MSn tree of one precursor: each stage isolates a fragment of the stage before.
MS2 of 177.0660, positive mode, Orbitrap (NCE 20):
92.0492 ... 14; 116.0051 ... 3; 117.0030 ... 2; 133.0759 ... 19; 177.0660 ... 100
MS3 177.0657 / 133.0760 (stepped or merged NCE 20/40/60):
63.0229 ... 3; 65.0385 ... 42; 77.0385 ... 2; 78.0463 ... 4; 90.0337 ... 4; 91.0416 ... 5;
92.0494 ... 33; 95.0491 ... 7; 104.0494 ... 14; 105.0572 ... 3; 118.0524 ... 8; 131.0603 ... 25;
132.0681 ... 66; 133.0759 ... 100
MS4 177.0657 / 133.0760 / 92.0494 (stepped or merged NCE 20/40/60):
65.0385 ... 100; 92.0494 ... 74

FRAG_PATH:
C9H9N2O2+, minus CO2 gives C8H9N2+, minus C2H3N gives C6H6N+
{"adduct": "[M+H]+", "formula": "C9H8N2O2", "name": "2-Methyl-2H-indazole-3-carboxylic acid", "smiles": "c1ccc2nn(C)c(C(=O)O)c2c1"}
